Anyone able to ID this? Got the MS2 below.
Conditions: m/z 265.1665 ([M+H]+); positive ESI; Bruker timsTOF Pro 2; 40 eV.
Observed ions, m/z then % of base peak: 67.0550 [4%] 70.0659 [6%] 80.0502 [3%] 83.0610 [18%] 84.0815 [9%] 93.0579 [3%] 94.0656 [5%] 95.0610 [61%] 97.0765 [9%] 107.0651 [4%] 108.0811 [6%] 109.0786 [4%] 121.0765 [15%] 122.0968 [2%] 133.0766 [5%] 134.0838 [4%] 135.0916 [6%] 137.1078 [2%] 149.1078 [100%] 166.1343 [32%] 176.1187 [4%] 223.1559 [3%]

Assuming [M+H]+, subtracting the adduct gives 265.1665 - 1.0073 = 264.1592 Da for the neutral.
The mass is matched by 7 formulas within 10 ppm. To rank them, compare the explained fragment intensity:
C13H20N4O2 +2.3 ppm, 88%
C11H25N2O3P -4.0 ppm, 11%
C8H21ClN8 +5.5 ppm, 10%
C10H21FN4O3 -2.1 ppm, 9%
Chosen: C13H20N4O2. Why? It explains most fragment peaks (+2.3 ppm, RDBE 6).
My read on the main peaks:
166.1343 C9H16N3+, loss of C4H5NO2
149.1078 C9H13N2+, loss of C4H8N2O2
121.0765 C7H9N2+, loss of C6H12N2O2
95.0610 C5H7N2+, loss of C8H14N2O2
83.0610 C4H7N2+, loss of C9H14N2O2
Confirmed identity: N-{2-[2-(1-methyl-1H-pyrazol-5-yl)piperidin-1-yl]-2-oxoethyl}acetamide, C13H20N4O2, CC(=O)NCC(=O)N1CCCCC1c1ccnn1C
